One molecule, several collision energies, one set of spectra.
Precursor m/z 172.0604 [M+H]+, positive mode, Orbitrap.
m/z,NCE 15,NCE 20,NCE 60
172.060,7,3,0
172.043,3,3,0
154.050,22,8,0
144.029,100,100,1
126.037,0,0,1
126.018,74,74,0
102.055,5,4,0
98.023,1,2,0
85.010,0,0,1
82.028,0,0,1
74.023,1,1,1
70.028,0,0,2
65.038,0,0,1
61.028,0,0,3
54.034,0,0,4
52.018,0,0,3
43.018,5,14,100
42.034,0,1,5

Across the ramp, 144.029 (C5H6NO4+) is the base peak at the low end and 43.018 (C2H3O+) at the high end.
Q: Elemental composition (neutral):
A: C7H9NO4
Q: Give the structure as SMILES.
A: CCOc1oc(C)nc1C(=O)O
